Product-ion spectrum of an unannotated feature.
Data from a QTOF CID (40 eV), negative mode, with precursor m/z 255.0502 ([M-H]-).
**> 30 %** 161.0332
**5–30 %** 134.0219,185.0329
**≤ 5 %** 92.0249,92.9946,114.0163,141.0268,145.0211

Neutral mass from [M-H]-: 255.0502 + 1.0073 = 256.0575 Da.
Note: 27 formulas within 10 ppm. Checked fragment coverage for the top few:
C10H7F3N4O +1.1 ppm, 100%
C7H8F4N4O2 -3.4 ppm, 100%
C7H14ClFN4OS +5.4 ppm, 99%
C6H14FN4O2PS +6.1 ppm, 100%
C7H16N2O4S2 +9.1 ppm, 99%
No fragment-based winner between C10H7F3N4O and C7H8F4N4O2; C10H7F3N4O is assigned (+1.1 ppm, RDBE 8).
The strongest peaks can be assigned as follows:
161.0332 C6H4F3N2-, loss of C4H2N2O
141.0268 C6H3F2N2-, loss of C4H3FN2O
The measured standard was N-[4-(trifluoromethyl)pyridin-2-yl]-1H-pyrazole-3-carboxamide (C10H7F3N4O), SMILES O=C(Nc1cc(C(F)(F)F)ccn1)c1cc[nH]n1.
